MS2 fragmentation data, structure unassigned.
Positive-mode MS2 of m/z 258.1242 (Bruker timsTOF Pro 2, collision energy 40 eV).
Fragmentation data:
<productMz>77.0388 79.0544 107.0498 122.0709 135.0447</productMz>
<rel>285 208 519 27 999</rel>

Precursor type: [M+H]+
Predicted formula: C14H15N3O2
Candidate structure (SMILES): Cc1ccc(C(=O)N2CCCc3n[nH]cc32)cc1O
